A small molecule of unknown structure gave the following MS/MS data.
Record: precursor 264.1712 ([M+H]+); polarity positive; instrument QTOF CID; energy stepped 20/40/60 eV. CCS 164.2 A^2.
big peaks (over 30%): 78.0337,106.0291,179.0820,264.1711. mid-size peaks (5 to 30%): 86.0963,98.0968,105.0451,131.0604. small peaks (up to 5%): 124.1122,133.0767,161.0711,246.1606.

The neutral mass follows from [M+H]+ as 264.1712 - 1.0073 = 263.1639 Da.
7 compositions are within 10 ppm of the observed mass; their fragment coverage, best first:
C14H21N3O2 +2.1 ppm, 100%
C9H22ClN7 +5.3 ppm, 69%
C7H21N9S -0.5 ppm, 49%
C7H18FN9O +7.9 ppm, 16%
C11H22FN3O3 -2.3 ppm, 13%
m/z 246.1606 cannot arise from C9H22ClN7, but from C14H21N3O2 it is readily C14H20N3O+.
Of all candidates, C14H21N3O2 explains the product ions best (+2.1 ppm, RDBE 6).
Working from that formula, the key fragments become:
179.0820 C9H11N2O2+, loss of piperidine (C5H11N)
131.0604 C8H7N2+, loss of C6H15NO2
106.0291 C6H4NO+, loss of C8H18N2O
105.0451 C6H5N2+, loss of C8H17NO2
98.0968 C6H12N+, loss of C8H10N2O2
86.0963 C5H12N+, loss of C9H10N2O2
78.0337 C5H4N+, loss of C9H18N2O2
With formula C14H21N3O2, the structure that explains the spectrum is O=C(NC(CO)CN1CCCCC1)c1ccncc1.
